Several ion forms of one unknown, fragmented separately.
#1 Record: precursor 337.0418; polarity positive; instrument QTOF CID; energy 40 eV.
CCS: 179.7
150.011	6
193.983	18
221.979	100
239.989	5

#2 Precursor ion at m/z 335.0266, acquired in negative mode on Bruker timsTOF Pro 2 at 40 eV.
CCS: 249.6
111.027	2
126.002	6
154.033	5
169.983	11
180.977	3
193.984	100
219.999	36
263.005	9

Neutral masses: 336.0345 from 337.0418 as [M+H]+; 336.0339 from 335.0266 as [M-H]-.
FORMULA: C15H13ClN2O3S
FRAGMENTS: from the [M-H]- precursor, 263.005 C12H8ClN2OS-; 193.984 C9H5ClNS-
SMILES: O=C(NC1(C(=O)O)CCC1)c1csc(-c2ccc(Cl)cc2)n1
